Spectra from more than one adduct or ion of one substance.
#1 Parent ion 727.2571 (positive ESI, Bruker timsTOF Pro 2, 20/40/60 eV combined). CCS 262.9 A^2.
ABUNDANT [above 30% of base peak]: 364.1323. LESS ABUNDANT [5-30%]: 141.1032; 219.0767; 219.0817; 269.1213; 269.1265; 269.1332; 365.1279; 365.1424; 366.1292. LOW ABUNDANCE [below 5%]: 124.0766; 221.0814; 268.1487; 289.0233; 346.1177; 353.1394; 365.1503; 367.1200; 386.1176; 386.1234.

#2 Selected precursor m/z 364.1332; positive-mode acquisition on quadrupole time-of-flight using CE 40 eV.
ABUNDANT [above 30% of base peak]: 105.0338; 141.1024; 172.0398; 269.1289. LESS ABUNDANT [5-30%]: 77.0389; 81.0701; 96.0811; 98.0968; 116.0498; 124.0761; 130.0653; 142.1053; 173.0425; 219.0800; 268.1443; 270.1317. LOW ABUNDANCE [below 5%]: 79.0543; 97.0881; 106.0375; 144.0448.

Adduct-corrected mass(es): 363.1249 from 727.2571 as [2M+H]+; 363.1259 from 364.1332 as [M+H]+.
Molecular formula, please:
C17H21N3O4S
Q: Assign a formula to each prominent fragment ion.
from the [M+H]+ precursor, 269.1289 C16H17N2O2+; 172.0398 C10H6NO2+; 141.1024 C7H13N2O+; 105.0338 C7H5O+; 81.0701 C6H9+
Output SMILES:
CS(=O)(=O)NCC1CCCCN1C(=O)c1cc(-c2ccccc2)on1
